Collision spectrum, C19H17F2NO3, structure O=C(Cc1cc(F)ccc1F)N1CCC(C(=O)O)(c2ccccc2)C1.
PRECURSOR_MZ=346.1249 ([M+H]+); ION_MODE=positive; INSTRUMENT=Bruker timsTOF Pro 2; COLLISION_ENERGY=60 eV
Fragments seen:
- s, above 30% of base peak: 127.036 [C7H5F2+]; 146.097 [C10H12N+]
- m, 5-30%: 91.054 [C7H7+]; 105.071; 115.055 [C9H7+]; 117.070 [C9H9+]; 128.062 [C10H8+]; 129.070 [C10H9+]
Collision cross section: 177.7
